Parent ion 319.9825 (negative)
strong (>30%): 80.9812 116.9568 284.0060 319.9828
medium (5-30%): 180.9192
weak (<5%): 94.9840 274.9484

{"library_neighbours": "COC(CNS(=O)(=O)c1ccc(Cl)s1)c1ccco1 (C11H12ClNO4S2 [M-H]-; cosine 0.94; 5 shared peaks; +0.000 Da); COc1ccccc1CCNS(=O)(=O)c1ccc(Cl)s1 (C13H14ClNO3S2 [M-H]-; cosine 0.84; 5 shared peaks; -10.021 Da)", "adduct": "[M-H]-", "neutral_mass": "320.9896", "formula": "C11H12ClNO4S2", "precursor_ion": "C11H11ClNO4S2-", "fragments": "284.0060 C11H10NO4S2-; 274.9484 C9H6ClNO3S2-; 180.9192 C4H2ClO2S2-; 116.9568 C4H2ClS-; 80.9812 C4HS-", "smiles": "COCC(NS(=O)(=O)c1ccc(Cl)s1)c1ccco1", "instrument": "Bruker timsTOF Pro 2", "collision_energy": "stepped 20/40/60 eV", "ccs": "164.2"}
